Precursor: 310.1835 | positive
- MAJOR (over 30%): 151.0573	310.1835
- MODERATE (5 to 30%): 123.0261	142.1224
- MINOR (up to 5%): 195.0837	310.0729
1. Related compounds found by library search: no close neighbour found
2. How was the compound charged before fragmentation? [M+H]+
3. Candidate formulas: C17H27NO2S (-0.1 ppm), C9H23N7O5 (+0.5 ppm), C12H28ClN5S (+2.7 ppm), C14H28FNO3S (-3.8 ppm), C12H22F3N5O (-4.6 ppm); 9 CHNOPSFCl formulas within 5 ppm
4. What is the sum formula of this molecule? C17H27NO2S
5. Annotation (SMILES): Cc1ccc(SCCOCCN2CC(C)OC(C)C2)cc1
6. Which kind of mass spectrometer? Orbitrap ID-X
7. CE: 20% (normalized)
